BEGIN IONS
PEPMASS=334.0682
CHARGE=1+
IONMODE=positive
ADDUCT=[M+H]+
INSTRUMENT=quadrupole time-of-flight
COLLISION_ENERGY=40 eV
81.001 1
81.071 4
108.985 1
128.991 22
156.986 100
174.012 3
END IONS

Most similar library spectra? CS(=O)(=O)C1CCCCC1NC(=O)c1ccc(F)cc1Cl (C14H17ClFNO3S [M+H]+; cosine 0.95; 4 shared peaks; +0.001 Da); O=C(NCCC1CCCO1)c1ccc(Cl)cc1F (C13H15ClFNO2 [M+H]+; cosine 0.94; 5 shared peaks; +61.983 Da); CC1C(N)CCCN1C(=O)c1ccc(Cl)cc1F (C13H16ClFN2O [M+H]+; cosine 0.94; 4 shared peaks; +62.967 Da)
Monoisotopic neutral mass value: 333.0602
Formula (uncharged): C14H17ClFNO3S
PRECURSOR_FORMULA: C14H18ClFNO3S+
What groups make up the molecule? amide; sulfone; benzene ring; aryl fluoride; aryl chloride
What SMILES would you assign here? CS(=O)(=O)C1CCCCC1NC(=O)c1ccc(Cl)c(F)c1
